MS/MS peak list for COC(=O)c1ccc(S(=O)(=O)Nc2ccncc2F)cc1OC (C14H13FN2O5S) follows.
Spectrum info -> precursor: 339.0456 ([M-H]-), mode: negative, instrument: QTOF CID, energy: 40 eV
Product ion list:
m/z	height
111.037	0.50
154.054	0.38
182.049	0.63
246.011	0.63
259.052	0.19
266.017	1.00
323.015	0.46
339.047	0.17
CCS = 175.5
